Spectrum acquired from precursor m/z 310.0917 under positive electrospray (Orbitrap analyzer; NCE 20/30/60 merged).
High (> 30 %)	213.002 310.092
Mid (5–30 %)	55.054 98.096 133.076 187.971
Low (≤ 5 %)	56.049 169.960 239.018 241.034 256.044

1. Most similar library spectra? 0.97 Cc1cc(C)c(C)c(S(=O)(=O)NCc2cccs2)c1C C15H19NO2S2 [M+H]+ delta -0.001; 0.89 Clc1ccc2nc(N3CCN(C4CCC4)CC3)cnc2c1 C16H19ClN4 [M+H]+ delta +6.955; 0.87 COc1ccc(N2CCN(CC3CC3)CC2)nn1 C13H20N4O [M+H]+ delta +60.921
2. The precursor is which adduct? [M+H]+
3. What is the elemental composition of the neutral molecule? C14H20BrN3
4. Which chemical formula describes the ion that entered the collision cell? C14H21BrN3+
5. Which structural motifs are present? tertiary amine; pyridine; piperazine; aryl bromide
6. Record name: 1-(5-Bromo-6-methylpyridin-2-yl)-4-(cyclopropylmethyl)piperazine
7. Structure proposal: c1(N2CCN(CC3CC3)CC2)ccc(Br)c(C)n1
